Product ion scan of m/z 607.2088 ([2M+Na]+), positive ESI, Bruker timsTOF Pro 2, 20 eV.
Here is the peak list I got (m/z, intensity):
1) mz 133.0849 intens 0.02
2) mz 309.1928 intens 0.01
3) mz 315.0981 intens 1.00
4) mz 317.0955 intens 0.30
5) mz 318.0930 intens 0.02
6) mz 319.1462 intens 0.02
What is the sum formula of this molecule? C14H17ClN4O. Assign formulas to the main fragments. 315.0981 C14H17ClN4NaO+.
